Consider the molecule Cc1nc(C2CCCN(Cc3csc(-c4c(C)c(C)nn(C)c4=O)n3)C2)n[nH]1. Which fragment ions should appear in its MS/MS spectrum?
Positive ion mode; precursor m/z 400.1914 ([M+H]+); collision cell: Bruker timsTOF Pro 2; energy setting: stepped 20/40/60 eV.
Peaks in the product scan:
W, below 5% at m/z 165.1143,203.0283.
M, 5-30% at m/z 206.0754.
S, above 30% of base peak at m/z 400.1935,234.0707,164.0827.
Collision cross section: 194.1
